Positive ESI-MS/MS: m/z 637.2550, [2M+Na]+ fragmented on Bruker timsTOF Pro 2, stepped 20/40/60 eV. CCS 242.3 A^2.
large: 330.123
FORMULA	C15H18FN3O3
